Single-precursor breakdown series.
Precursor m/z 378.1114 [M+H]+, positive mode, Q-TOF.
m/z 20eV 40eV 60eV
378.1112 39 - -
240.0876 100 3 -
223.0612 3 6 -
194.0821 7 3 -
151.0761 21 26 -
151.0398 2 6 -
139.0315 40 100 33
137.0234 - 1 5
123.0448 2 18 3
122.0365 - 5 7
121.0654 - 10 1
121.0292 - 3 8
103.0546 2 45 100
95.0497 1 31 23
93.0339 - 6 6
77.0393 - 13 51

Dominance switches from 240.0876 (C11H14NO5+) to 103.0546 (C8H7+) across the collision energy range.
- Suggest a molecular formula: C19H20ClNO5
- Connectivity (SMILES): CCOc1cc(C(=O)NC(C)c2cccc(Cl)c2)ccc1OCC(=O)O
